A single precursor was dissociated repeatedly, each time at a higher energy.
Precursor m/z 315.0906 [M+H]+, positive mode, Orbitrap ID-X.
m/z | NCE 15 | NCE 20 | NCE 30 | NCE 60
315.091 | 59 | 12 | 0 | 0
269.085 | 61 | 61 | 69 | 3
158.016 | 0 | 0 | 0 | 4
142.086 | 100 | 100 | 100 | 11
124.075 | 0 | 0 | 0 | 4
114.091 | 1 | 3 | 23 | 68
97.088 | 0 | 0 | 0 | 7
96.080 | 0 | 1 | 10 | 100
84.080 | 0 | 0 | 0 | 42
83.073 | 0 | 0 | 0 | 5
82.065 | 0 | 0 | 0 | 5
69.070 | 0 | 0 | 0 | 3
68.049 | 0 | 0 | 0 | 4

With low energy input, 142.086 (C7H12NO2+) is the prominent product ion; with high energy input, 96.080 (C6H10N+) is.
1. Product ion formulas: 269.085 C13H15ClFN2O+; 142.086 C7H12NO2+; 114.091 C6H12NO+; 96.080 C6H10N+; 84.080 C5H10N+
2. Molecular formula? C14H16ClFN2O3
3. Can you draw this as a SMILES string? CC1(C(=O)O)CCCN1CC(=O)Nc1ccc(F)cc1Cl
